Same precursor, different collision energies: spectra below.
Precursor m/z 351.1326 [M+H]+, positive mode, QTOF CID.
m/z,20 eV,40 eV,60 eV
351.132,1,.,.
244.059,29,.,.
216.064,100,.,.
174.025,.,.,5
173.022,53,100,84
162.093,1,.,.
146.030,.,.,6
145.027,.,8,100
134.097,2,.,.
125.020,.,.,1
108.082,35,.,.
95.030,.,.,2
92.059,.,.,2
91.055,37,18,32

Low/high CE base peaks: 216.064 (C10H9F3NO+) / 145.027 (C7H4F3+).
{"fragments": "244.059 C11H9F3NO2+, 216.064 C10H9F3NO+, 173.022 C8H4F3O+, 145.027 C7H4F3+", "formula": "C18H17F3N2O2", "smiles": "CC(NC(=O)c1ccccc1C(F)(F)F)C(=O)NCc1ccccc1", "name": "N-benzyl-2-{[2-(trifluoromethyl)phenyl]formamido}propanamide"}
